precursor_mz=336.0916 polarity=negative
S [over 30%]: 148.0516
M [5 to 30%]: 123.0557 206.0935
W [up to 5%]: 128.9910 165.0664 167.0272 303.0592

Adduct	[M-H]-
Formula	C16H17ClFN3O2
Precursor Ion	C16H16ClFN3O2-
Rdbe	9
Smiles	Cc1nc(C(=O)NC(C)(C)c2cccc(Cl)c2F)c(=O)[nH]c1C
Name	N-[2-(3-chloro-2-fluorophenyl)propan-2-yl]-5,6-dimethyl-3-oxo-3,4-dihydropyrazine-2-carboxamide
Instrument	Bruker timsTOF Pro 2
Collision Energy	40 eV
Ccs	183.0
